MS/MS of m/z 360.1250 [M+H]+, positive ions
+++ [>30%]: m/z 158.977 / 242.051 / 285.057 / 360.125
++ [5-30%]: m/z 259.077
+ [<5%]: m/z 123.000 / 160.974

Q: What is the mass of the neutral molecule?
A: 359.1167
Q: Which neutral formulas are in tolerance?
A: C12H24ClFN3O4P (+0.1 ppm), C16H23Cl2N3O2 (+2.8 ppm), C15H17N7O2S (+3.6 ppm), C11H20ClF6N3O (-6.1 ppm); 87 CHNOPSFCl formulas within 10 ppm
Q: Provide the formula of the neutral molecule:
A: C16H23Cl2N3O2
Q: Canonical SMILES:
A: CC(CO)NC(=O)NC1CCN(Cc2ccc(Cl)c(Cl)c2)CC1
Q: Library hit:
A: 1-{1-[(3,4-dichlorophenyl)methyl]piperidin-4-yl}-3-(1-hydroxypropan-2-yl)urea
Q: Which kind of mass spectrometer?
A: Bruker timsTOF Pro 2
Q: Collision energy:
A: stepped 20/40/60 eV
Q: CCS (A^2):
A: 185.4
